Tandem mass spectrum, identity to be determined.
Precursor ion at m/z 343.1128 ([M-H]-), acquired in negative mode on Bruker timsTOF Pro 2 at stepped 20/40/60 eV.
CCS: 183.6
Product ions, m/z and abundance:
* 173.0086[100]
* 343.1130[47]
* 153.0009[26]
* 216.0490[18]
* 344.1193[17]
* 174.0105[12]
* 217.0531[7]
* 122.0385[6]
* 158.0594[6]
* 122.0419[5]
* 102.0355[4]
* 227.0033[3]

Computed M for [M-H]-: 343.1128 + 1.0073 = 344.1201
Elemental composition C15H21FN2O4S (-1.5 ppm, RDBE 6), picked from 80 formulas within 10 ppm.
Annotated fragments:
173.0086 C7H6FO2S-, loss of C8H14N2O2
153.0009 C7H5O2S-, loss of C8H15FN2O2
Annotation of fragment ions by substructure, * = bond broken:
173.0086 *c1ccc(S(C)(=O)=O)c(F)c1
153.0009 *c1ccc(S(C)(=O)=O)c(*)c1
What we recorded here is 1-[1-(3-fluoro-4-methanesulfonylphenyl)ethyl]-3-(oxan-4-yl)urea, with formula C15H21FN2O4S and SMILES CC(NC(=O)NC1CCOCC1)c1ccc(S(C)(=O)=O)c(F)c1.
